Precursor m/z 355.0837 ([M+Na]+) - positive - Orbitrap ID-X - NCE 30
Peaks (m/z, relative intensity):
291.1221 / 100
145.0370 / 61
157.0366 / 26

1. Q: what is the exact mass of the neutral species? 332.0943
2. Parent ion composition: C15H16N4NaO3S+
3. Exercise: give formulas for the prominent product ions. 291.1221 C15H16N4NaO+; 157.0366 C7H6N2NaO+; 145.0370 C6H6N2NaO+
4. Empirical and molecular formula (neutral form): C15H16N4O3S
5. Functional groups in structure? amide; aniline nitrogen; sulfonamide; benzene ring; pyridine
6. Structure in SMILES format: CN1c2ccccc2N(CCNC(=O)c2ccccn2)S1(=O)=O
